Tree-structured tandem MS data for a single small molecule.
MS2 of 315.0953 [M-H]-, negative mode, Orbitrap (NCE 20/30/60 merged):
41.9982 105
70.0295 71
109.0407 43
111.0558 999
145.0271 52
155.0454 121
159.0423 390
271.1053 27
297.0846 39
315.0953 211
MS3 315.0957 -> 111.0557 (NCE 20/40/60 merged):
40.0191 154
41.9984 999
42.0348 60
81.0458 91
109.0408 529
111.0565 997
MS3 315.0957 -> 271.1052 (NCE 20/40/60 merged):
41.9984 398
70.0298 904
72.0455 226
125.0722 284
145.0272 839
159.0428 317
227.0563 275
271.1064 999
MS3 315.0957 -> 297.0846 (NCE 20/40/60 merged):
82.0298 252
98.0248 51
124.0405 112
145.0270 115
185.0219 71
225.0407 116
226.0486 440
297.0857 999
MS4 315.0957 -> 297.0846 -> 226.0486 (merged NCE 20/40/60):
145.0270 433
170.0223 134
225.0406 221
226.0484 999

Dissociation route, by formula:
C14H14F3N2O3- -(C9H7F3O2)-> C5H7N2O-
C14H14F3N2O3- -(CO2)-> C13H14F3N2O-
C14H14F3N2O3- -(H2O)-> C14H12F3N2O2- -(C3H5NO)-> C11H7F3NO-
Q: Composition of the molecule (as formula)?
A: C14H15F3N2O3
Q: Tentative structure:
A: O=C(O)CC1C(=O)NCCN1Cc1cccc(C(F)(F)F)c1
